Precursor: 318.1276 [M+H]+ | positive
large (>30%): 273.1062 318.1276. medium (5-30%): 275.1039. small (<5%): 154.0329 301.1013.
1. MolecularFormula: C16H19N3O2S
2. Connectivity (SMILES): CCCc1ncc(C(=O)NC(Cc2ccccc2)C(N)=O)s1
3. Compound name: 3-phenyl-2-[(2-propyl-1,3-thiazol-5-yl)formamido]propanamide
4. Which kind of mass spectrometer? Bruker timsTOF Pro 2
5. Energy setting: 20 eV
6. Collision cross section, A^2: 181.8
